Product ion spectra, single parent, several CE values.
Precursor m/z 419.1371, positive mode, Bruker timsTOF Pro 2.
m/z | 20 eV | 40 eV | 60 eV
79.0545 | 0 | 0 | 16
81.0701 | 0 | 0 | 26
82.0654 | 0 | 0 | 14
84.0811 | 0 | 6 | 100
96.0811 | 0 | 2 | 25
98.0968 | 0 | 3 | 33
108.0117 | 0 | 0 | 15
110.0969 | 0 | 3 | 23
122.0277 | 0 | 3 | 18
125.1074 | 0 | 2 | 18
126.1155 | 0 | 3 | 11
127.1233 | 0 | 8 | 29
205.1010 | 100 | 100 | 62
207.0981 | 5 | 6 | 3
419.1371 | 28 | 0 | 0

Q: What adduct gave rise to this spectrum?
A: [M+H]+
Q: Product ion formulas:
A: 127.1233 C7H15N2+, 126.1155 C7H14N2+, 125.1074 C7H13N2+, 122.0277 C3H8NO2S+, 110.0969 C7H12N+, 108.0117 C2H6NO2S+, 98.0968 C6H12N+, 96.0811 C6H10N+
Q: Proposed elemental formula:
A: C17H21F3N4O3S
Q: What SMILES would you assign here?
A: CS(=O)(=O)NCC1CCCCN1Cc1nc(-c2cccc(C(F)(F)F)c2)no1
